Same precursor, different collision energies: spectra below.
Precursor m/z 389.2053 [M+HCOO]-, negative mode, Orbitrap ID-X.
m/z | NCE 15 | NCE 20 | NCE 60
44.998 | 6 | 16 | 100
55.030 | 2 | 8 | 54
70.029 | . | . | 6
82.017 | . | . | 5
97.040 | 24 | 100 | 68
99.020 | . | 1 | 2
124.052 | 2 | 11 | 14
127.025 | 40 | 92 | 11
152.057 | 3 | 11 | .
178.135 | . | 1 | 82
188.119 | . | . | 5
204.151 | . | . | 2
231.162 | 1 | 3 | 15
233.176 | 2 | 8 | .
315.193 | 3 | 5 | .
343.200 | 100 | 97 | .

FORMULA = C16H24N8O
SMILES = Cc1nc(C2CCN(C)CC2)c2n1CCN(C(=O)Cn1cnnn1)C2
